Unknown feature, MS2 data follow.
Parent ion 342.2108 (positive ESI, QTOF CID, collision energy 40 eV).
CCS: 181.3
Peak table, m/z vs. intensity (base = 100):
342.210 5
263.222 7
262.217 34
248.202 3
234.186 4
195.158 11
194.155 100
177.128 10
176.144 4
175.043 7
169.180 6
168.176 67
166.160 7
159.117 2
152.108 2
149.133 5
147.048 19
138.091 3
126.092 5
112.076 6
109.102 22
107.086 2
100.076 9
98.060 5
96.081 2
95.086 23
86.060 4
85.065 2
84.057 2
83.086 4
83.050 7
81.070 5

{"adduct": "[M+H]+", "formula": "C18H31NO3S", "smiles": "CS(=O)(=O)CC1(CC(=O)N2CCCC3(CCCCCC3)C2)CC1"}
